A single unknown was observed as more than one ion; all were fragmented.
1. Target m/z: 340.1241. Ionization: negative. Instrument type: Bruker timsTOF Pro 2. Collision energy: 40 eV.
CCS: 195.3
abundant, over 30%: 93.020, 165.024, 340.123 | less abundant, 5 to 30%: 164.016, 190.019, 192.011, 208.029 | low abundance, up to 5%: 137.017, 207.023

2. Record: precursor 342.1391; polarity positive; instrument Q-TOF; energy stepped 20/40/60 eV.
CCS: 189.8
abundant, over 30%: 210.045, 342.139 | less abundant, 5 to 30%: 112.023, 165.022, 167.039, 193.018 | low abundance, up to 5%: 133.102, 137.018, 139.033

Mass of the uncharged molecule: 341.1314 from 340.1241 as [M-H]-, 341.1318 from 342.1391 as [M+H]+.
{"formula": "C17H19N5OS", "fragments": "from the [M+H]+ precursor, 210.045 C7H8N5OS+, 193.018 C7H5N4OS+, 167.039 C6H7N4S+, 133.102 C10H13+", "smiles": "Cc1ccc(C)c(C(C)NC(=O)c2sc(-c3nnc[nH]3)nc2C)c1", "name": "N-[1-(2,5-dimethylphenyl)ethyl]-4-methyl-2-(4H-1,2,4-triazol-3-yl)-1,3-thiazole-5-carboxamide"}
